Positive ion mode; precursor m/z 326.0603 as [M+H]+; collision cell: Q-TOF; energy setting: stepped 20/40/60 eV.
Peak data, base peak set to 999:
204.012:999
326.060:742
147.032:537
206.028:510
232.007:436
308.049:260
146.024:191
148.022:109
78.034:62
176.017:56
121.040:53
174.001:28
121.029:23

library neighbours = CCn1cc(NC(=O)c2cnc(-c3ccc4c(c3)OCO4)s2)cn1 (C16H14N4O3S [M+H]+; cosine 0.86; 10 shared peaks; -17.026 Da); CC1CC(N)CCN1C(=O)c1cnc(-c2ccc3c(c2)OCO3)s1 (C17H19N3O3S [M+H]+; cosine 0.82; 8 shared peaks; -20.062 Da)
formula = C16H11N3O3S
fragments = 308.049 C16H10N3O2S+, 232.007 C11H6NO3S+, 206.028 C10H8NO2S+, 204.012 C10H6NO2S+, 148.022 C8H6NS+
smiles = O=C(Nc1ccccn1)c1cnc(-c2ccc3c(c2)OCO3)s1
